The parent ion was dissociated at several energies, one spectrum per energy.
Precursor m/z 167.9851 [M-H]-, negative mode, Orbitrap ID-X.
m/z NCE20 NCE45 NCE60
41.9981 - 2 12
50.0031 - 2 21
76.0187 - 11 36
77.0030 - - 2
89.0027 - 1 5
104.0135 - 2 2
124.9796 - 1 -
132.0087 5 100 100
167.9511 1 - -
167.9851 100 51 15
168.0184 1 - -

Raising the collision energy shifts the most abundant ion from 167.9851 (C7H3ClNO2-) to 132.0087 (C7H2NO2-).
formula	C7H4ClNO2
smiles	c1c(Cl)ccc2oc(=O)[nH]c12
name	chlorzoxazone
